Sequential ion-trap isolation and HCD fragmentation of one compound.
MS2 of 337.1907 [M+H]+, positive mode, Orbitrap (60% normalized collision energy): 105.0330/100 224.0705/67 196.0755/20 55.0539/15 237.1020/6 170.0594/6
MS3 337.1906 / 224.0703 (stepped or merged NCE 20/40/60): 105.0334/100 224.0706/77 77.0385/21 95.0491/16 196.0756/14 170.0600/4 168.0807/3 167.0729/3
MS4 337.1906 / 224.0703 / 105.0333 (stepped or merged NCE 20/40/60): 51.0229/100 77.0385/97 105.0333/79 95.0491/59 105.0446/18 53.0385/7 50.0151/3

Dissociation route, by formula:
C21H25N2O2+, minus C7H15N gives C14H10NO2+, minus C7H5NO gives C7H5O+
1. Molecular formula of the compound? C21H24N2O2
2. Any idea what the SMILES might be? CN(C(=O)c1cccc(NC(=O)c2ccccc2)c1)C1CCCCC1
